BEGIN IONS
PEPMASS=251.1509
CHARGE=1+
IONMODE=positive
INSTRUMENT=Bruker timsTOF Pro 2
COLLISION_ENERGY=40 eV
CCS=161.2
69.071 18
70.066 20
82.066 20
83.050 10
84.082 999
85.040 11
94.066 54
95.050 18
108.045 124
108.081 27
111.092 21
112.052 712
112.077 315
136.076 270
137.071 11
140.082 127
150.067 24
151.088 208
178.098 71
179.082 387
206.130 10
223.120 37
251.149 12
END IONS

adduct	[M+H]+
formula	C12H18N4O2
smiles	CCOc1cc(NC2CCCCNC2=O)ncn1
